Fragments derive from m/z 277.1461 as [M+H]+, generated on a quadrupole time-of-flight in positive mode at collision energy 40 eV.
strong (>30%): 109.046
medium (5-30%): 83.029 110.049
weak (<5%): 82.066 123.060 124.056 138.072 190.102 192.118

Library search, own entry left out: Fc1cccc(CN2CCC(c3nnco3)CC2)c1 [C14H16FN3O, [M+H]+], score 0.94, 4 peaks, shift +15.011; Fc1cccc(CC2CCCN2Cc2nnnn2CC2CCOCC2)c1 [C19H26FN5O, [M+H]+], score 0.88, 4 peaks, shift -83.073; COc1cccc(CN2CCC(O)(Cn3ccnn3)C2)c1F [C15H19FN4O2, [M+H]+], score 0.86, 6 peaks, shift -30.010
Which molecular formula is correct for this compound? C14H17FN4O
Which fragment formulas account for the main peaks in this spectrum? 192.118 C12H15FN+; 109.046 C7H6F+
Inferred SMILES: OC1(Cn2ccnn2)CCN(Cc2cccc(F)c2)C1
